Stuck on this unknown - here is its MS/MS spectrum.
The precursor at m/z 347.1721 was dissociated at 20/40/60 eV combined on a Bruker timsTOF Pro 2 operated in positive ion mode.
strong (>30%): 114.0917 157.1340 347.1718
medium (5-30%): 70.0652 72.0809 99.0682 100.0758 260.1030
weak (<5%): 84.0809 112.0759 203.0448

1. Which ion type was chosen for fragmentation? [M+H]+
2. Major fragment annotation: 157.1340 C8H17N2O+; 114.0917 C6H12NO+; 72.0809 C4H10N+
3. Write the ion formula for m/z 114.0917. C6H12NO+
4. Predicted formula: C17H22N4O4
5. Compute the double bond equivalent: 9
6. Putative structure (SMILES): CN(CCN1CCOCC1)Cc1nc(-c2ccc3c(c2)OCO3)no1
